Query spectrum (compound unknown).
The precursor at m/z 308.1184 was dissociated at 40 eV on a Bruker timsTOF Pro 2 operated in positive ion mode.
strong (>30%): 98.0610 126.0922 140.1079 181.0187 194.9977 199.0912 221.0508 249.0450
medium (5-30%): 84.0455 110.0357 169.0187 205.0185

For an [M+H]+ ion, the uncharged species has mass 308.1184 - 1.0073 = 307.1111 Da.
Candidates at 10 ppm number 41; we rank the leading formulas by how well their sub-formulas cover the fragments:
C13H17N5O2S +2.7 ppm, 96%
C12H19ClFN3O3 +4.0 ppm, 96%
C11H19FN3O4P +4.6 ppm, 96%
C10H15F2N5O4 +6.2 ppm, 76%
Fragment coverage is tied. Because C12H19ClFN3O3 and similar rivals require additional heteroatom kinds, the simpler C13H17N5O2S is chosen (+2.7 ppm; RDBE 8).
With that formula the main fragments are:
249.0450 C10H9N4O2S+, loss of C3H9N
181.0187 C6H5N4OS+, loss of C7H13NO
140.1079 C8H14NO+, loss of C5H4N4OS
126.0922 C7H12NO+, loss of C6H6N4OS
98.0610 C5H8NO+, loss of C8H10N4OS
Explained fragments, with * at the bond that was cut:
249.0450 *CC(CNc1nnc(-c2ccon2)s1)CC(*)=O
181.0187 *CNc1nnc(-c2ccon2)s1
140.1079 *CC1CC(=O)N(CCC)C1
126.0922 *C1CC(=O)N(CCC)C1
The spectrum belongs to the C13H17N5O2S compound CCCN1CC(CNc2nnc(-c3ccon3)s2)CC1=O.
